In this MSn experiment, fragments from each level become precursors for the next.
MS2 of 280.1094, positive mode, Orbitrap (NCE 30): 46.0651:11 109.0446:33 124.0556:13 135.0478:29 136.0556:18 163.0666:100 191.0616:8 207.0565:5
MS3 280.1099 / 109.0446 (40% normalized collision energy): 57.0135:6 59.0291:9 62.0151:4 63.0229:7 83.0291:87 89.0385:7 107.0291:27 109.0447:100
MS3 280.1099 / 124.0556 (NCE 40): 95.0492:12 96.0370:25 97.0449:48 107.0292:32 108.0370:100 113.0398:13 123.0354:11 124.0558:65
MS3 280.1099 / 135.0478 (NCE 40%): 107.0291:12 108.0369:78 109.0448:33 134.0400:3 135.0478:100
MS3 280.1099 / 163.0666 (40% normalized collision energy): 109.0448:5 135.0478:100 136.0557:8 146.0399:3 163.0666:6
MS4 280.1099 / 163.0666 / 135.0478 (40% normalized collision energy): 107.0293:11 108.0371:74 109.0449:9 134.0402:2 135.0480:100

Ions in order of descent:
C13H15FN3O3+, minus C6H9N3O3 gives C7H6F+
C13H15FN3O3+, minus C4H7NO3 gives C9H8FN2+, minus CH2N gives C8H6FN+
Adduct	[M+H]+
Formula	C13H14FN3O3
Smiles	CN(C)C(=O)Cn1c(Cc2ccc(F)cc2)noc1=O
